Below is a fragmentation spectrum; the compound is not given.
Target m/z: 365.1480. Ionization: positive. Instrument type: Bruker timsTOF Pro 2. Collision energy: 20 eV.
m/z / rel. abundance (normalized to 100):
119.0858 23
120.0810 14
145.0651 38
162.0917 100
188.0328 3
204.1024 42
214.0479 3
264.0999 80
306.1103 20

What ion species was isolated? [M+H]+
Theoretical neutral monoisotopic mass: 364.1399
Write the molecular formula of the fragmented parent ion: C19H20F3N2O2+
What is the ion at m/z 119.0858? C9H11+
The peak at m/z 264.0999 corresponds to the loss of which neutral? C4H7NO2
Anyone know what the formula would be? C19H19F3N2O2
Rings/DBs: 10
Does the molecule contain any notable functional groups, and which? amide; benzene ring; trifluoromethyl
What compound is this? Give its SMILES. CC(=O)NC(CC(=O)Nc1ccc(C(F)(F)F)cc1)c1ccc(C)cc1
